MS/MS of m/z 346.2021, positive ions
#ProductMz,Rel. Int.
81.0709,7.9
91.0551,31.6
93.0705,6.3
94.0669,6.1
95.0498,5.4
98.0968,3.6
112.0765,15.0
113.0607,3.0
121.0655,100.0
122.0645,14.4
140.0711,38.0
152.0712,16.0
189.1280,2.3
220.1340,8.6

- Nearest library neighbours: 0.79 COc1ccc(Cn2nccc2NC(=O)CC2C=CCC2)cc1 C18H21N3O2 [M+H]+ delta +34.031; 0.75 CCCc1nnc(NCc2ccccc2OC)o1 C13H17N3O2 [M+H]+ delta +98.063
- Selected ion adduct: [M+H]+
- Exact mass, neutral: 345.1940
- Formula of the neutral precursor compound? C20H27NO4
- Which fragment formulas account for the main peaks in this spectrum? 220.1340 C13H18NO2+, 152.0712 C8H10NO2+, 140.0711 C7H10NO2+, 121.0655 C8H9O+, 112.0765 C6H10NO+, 93.0705 C7H9+, 91.0551 C7H7+, 81.0709 C6H9+
- Identify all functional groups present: carboxylic acid; amide; methoxy; benzene ring
- Please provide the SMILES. c1ccc(OC)c(C2(CNC(=O)C3CCC(C(=O)O)C3)CCCC2)c1
- MS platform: Bruker timsTOF Pro 2
- Collision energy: 40 eV
- CCS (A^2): 183.7
